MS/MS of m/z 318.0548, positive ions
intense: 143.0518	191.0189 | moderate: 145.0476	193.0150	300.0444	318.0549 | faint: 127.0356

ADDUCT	[M+H]+
CANDIDATE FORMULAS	C14H11N3O4S (+1.6 ppm), C11H12FN3O5S (-2.0 ppm), C12H13F2N3OS2 (+2.2 ppm), C15H4FN7O (+4.4 ppm), C16H9F2NO4 (-7.7 ppm); 70 CHNOPSFCl formulas within 10 ppm
FORMULA	C12H13F2N3OS2
FRAGMENTS	300.0444 C12H12F2N3S2+, 191.0189 C5H9N3OS2+, 145.0476 C7H10FS+
SMILES	CN(C)c1nc(CS(=O)Cc2c(F)cccc2F)ns1
INSTRUMENT	Bruker timsTOF Pro 2
COLLISION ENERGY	20 eV
CCS	159.8
